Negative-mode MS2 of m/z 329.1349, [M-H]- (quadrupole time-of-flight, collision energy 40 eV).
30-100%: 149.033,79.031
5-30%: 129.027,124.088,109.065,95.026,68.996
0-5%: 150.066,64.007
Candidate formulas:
C13H17F3N6O (+1.8 ppm), C12H22ClF3N4O (-3.8 ppm), C10H24ClFN6OS (+5.1 ppm); 58 CHNOPSFCl formulas within 10 ppm
Formula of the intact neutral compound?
C13H17F3N6O
Give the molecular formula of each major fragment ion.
149.033 C5H4F3N2-, 129.027 C5H3F2N2-, 124.088 C6H10N3-, 79.031 C4H3N2-, 68.996 CF3-
Which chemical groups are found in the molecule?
urea, pyrazole, trifluoromethyl
Propose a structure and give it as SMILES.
CCc1nn(C)cc1NC(=O)NCc1cc(C(F)(F)F)nn1C
